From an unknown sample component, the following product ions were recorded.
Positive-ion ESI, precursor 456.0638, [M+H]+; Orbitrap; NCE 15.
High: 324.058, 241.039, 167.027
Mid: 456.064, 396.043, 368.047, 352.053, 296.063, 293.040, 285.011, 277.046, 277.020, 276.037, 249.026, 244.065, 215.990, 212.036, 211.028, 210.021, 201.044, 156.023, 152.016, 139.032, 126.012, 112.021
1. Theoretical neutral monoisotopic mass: 455.0569
2. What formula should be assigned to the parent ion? C16H18N5O7S2+
3. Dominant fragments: 396.043 C14H14N5O5S2+, 324.058 C12H14N5O2S2+, 241.039 C8H9N4O3S+, 167.027 C7H7N2OS+, 156.023 C5H6N3OS+, 152.016 C7H6NOS+, 126.012 C4H4N3S+, 112.021 C5H6NS+
4. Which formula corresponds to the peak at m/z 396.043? C14H14N5O5S2+
5. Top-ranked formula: C16H17N5O7S2
6. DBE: 11
7. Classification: Beta lactams
8. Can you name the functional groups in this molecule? carboxylic acid, ester, amide, lactam, aniline nitrogen, thioether, thiazole
9. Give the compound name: cefotaxime
10. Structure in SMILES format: CON=C(C(=O)NC1C(=O)N2C(C(=O)O)=C(COC(C)=O)CSC12)c1csc(N)n1
11. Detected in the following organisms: Melodinus khasianus, Melodinus cochinchinensis
